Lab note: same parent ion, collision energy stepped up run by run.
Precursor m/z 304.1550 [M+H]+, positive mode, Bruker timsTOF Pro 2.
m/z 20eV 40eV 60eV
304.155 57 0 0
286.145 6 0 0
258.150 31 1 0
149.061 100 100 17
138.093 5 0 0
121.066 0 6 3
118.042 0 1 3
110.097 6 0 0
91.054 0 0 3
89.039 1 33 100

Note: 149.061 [C9H9O2+] is the top peak at low CE, replaced by 89.039 [C7H5+] once the energy is high.
{"fragments": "258.150 C16H20NO2+, 149.061 C9H9O2+, 89.039 C7H5+", "formula": "C17H21NO4", "smiles": "COCc1ccc(C(=O)N2CC3CCCC3(C(=O)O)C2)cc1", "name": "(3aS,6aR)-2-[4-(methoxymethyl)benzoyl]-octahydrocyclopenta[c]pyrrole-3a-carboxylic acid"}
